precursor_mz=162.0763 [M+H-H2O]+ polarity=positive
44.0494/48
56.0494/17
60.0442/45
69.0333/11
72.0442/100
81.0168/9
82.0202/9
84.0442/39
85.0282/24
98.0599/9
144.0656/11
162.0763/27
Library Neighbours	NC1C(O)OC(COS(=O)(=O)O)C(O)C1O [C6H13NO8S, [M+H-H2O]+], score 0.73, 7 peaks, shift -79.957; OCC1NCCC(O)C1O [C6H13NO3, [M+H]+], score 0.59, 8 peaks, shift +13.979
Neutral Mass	179.0794
Candidate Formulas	C6H13NO5 (+1.2 ppm), C7H17NS2 (-3.6 ppm)
Formula	C6H13NO5
Fragments	144.0656 C6H10NO3+; 85.0282 C4H5O2+; 84.0442 C4H6NO+; 72.0442 C3H6NO+; 69.0333 C4H5O+; 60.0442 C2H6NO+; 56.0494 C3H6N+; 44.0494 C2H6N+
Np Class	Carbohydrates / Aminosugars and aminoglycosides / Aminosugars
Smiles	NC(C=O)C(O)C(O)C(O)CO
Reported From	Escherichia coli
Instrument	Orbitrap ID-X
Collision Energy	stepped or merged NCE 20/30/60
